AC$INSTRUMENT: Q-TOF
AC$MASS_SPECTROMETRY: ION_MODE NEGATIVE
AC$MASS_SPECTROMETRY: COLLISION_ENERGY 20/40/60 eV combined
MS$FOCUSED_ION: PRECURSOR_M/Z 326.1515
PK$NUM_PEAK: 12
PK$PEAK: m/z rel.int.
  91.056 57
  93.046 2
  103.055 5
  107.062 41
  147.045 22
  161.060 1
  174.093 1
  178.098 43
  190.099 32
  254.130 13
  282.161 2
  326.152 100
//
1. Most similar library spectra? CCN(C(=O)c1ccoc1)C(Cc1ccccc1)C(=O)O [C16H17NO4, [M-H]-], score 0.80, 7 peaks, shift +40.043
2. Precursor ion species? [M-H]-
3. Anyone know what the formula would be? C18H21N3O3
4. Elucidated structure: c1cccc(CC(C(=O)O)N(CC)C(=O)c2cnc3n2CCC3)c1
5. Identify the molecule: 2-(N-ethyl-1-{5H,6H,7H-pyrrolo[1,2-a]imidazol-3-yl}formamido)-3-phenylpropanoic acid
